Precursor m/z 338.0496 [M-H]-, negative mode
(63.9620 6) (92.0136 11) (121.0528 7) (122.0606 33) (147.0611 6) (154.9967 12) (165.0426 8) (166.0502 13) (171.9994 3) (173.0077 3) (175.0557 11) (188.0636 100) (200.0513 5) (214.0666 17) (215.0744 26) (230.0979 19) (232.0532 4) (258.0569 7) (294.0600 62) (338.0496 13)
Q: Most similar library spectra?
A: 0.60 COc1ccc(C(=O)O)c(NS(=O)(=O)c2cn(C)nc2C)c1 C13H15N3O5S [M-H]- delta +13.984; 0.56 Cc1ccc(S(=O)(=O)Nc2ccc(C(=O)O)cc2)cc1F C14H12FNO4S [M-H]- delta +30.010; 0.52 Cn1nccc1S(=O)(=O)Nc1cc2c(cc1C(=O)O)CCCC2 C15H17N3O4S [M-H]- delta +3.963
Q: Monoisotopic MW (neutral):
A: 339.0577
Q: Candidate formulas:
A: C9H15FN5O4PS (+0.7 ppm), C10H9N7O7 (+1.6 ppm), C15H14FNO5S (-2.3 ppm); 48 CHNOPSFCl formulas within 5 ppm
Q: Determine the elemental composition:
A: C15H14FNO5S
Q: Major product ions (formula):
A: 294.0600 C14H13FNO3S-, 166.0502 C8H8NO3-, 122.0606 C7H8NO-
Q: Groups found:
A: carboxylic acid; methoxy; aniline nitrogen; sulfonamide; benzene ring; aryl fluoride
Q: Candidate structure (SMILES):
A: COc1cc(NS(=O)(=O)c2cc(F)ccc2C)ccc1C(=O)O
Q: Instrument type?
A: Orbitrap ID-X
Q: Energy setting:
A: 45% (normalized)
